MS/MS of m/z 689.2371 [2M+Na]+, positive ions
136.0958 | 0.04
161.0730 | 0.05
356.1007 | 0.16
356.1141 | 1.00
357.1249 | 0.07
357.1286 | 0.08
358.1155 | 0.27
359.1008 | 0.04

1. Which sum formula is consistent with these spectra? C17H20ClN3O2
2. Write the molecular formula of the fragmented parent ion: C34H40Cl2N6NaO4+
3. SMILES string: Cc1nc(C(=O)N2CCN(c3cccc(Cl)c3)CC2C)c(C)o1
4. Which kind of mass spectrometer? Bruker timsTOF Pro 2
5. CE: 60 eV
6. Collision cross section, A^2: 260.6
